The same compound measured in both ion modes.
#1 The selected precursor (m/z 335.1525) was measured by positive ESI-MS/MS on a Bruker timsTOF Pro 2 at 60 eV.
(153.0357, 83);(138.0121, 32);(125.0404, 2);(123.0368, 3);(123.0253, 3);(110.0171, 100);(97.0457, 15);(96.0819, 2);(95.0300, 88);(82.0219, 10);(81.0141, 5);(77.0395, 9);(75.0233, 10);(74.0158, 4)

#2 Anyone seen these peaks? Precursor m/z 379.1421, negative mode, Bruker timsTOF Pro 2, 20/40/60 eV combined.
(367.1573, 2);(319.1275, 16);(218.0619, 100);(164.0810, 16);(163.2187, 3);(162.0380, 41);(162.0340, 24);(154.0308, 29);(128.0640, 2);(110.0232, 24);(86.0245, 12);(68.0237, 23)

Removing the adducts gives 334.1452 from 335.1525 as [M+H]+; 334.1439 from 379.1421 as [M+HCOO]-.
What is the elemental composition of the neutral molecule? C16H19FN4O3. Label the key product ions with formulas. from the [M+H]+ precursor, 153.0357 C8H6FO2+, 97.0457 C6H6F+, 95.0300 C6H4F+, 82.0219 C5H3F+, 75.0233 C6H3+. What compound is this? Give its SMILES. COc1ccc(F)cc1C(=O)N1CCCC(O)(Cn2ccnn2)C1.
